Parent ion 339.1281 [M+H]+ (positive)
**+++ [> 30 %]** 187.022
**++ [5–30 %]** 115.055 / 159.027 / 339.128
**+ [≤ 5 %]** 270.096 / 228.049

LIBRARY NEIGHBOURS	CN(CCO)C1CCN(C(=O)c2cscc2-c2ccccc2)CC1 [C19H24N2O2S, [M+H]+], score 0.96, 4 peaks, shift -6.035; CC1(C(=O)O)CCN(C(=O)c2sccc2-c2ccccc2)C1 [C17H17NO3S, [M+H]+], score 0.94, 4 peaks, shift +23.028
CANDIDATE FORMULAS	C18H18N4OS (+2.0 ppm), C13H13F3N8 (-2.1 ppm), C15H16F2N4O3 (+5.3 ppm), C11H21F3O8 (+5.8 ppm), C12H20ClF5N2O (+7.1 ppm); 69 CHNOPSFCl formulas within 10 ppm
FORMULA	C18H18N4OS
SMILES	O=C(c1sccc1-c1ccccc1)N1CCC(n2cncn2)CC1
NAME	1-(3-phenylthiophene-2-carbonyl)-4-(1H-1,2,4-triazol-1-yl)piperidine
INSTRUMENT	Bruker timsTOF Pro 2
COLLISION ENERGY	stepped 20/40/60 eV
CCS	169.7
